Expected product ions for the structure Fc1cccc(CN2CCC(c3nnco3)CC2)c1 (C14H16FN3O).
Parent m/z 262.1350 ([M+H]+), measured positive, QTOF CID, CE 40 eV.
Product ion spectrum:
{82.066=3 "C5H8N+", 83.030=7, 109.045=100 "C7H6F+"}
CCS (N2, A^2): 156.1
